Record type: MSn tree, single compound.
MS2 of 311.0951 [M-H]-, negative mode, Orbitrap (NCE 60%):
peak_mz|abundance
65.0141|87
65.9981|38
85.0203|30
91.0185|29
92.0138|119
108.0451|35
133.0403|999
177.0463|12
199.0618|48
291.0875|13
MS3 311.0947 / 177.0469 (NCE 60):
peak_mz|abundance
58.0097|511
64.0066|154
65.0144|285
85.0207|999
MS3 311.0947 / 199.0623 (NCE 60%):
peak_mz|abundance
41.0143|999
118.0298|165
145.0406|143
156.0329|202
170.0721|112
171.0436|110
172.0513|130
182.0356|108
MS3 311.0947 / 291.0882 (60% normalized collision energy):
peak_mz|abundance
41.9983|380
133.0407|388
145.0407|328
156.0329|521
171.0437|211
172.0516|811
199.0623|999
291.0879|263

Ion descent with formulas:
C16H12FN4O2-, minus C6H5FO gives C10H7N4O-
C16H12FN4O2-, minus FH gives C16H11N4O2-
So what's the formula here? C16H13FN4O2
Structure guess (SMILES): Oc1cccc(Nc2ncc(F)c(Nc3cccc(O)c3)n2)c1
